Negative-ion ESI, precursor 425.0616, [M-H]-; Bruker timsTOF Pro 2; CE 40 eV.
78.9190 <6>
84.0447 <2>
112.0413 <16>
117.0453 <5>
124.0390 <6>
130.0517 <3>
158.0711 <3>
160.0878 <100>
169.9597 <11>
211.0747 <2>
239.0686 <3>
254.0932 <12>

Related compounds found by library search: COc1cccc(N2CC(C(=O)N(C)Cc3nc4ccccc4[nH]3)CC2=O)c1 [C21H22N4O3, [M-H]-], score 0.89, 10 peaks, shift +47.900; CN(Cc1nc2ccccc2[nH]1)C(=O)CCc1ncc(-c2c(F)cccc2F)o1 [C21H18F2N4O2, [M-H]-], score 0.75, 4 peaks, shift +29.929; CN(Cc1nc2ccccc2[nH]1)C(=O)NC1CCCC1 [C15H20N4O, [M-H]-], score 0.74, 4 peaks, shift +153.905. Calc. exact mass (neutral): 426.0691. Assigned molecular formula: C20H19BrN4O2. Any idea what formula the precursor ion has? C20H18BrN4O2-. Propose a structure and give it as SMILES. CN(Cc1nc2ccccc2[nH]1)C(=O)C1CC(=O)N(c2cccc(Br)c2)C1.
